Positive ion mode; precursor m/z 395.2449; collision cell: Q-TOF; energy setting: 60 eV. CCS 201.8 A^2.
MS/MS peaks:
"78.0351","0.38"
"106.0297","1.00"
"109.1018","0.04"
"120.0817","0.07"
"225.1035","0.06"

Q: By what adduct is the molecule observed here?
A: [M+H]+
Q: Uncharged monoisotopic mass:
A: 394.2369
Q: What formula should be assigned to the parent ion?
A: C23H31N4O2+
Q: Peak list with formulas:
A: 225.1035 C14H13N2O+; 120.0817 C8H10N+; 109.1018 C8H13+; 106.0297 C6H4NO+; 78.0351 C5H4N+
Q: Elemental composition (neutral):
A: C23H30N4O2
Q: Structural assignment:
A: NCC(NC(=O)C(Cc1ccccc1)NC(=O)c1cccnc1)C1CCCCC1
Q: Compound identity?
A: N-(2-amino-1-cyclohexylethyl)-3-phenyl-2-[(pyridin-3-yl)formamido]propanamide
